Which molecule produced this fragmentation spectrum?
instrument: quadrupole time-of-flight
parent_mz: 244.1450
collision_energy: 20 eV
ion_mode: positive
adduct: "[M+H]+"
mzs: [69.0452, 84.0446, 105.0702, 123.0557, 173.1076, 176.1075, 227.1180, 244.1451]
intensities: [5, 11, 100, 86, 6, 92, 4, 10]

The [M+H]+ assignment implies a neutral mass of 244.1450 - 1.0073 = 243.1377 Da.
Candidate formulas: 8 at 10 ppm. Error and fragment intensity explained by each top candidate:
C14H17N3O +2.3 ppm, 100%
C11H18FN3O2 -2.4 ppm, 66%
C7H14FN9 +8.7 ppm, 37%
Fragment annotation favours C14H17N3O, with a +2.3 ppm error and RDBE of 8.
Diagnostic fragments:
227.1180 C14H15N2O+, loss of ammonia (H3N)
176.1075 C11H14NO+, loss of C3H4N2
123.0557 C6H7N2O+, loss of C8H11N
105.0702 C8H9+, loss of C6H9N3O
84.0446 C4H6NO+, loss of C10H12N2
69.0452 C3H5N2+, loss of C11H13NO
Taken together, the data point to Cc1cccc(CNC(=O)CCn2cccn2)c1 (C14H17N3O).
